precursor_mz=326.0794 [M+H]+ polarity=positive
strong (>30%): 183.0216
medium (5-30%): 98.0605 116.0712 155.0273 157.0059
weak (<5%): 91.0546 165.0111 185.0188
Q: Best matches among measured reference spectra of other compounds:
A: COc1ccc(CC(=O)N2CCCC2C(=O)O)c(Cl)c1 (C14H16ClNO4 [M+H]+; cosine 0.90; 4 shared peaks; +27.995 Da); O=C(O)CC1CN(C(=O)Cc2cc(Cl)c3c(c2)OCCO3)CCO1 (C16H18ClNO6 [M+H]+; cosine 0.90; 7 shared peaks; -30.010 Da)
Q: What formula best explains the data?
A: C15H16ClNO5
Q: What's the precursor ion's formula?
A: C15H17ClNO5+
Q: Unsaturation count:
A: 8
Q: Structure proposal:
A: O=C(O)C1CCN(C(=O)Cc2cc(Cl)c3c(c2)OCCO3)C1
Q: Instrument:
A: Bruker timsTOF Pro 2
Q: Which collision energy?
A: 40 eV
Q: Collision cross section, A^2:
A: 176.6
